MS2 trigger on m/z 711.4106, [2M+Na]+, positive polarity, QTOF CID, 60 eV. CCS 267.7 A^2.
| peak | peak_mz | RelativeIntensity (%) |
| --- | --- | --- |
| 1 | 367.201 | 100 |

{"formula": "C20H28N2O3"}
